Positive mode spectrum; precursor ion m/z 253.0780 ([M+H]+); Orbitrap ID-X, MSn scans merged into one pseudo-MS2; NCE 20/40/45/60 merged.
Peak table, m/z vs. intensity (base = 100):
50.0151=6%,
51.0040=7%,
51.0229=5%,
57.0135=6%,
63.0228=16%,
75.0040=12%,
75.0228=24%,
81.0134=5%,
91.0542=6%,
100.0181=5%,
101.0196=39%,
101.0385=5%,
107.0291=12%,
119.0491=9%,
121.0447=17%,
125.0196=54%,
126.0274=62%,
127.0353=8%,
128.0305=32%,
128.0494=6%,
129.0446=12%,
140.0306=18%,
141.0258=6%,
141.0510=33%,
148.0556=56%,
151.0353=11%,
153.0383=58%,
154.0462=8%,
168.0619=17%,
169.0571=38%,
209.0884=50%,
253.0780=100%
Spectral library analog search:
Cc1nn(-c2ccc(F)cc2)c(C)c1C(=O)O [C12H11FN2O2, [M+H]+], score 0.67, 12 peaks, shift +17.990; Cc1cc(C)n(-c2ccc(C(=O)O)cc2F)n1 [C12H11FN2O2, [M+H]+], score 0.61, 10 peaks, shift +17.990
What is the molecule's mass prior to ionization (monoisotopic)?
252.0710
What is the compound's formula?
C12H10F2N2O2
Precursor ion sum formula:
C12H11F2N2O2+
Interpreted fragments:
209.0884 C11H11F2N2+; 75.0228 C6H3+
Substructures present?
carboxylic acid; benzene ring; pyrazole; aryl fluoride
SMILES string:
Cc1nn(-c2ccc(F)cc2F)c(C)c1C(=O)O
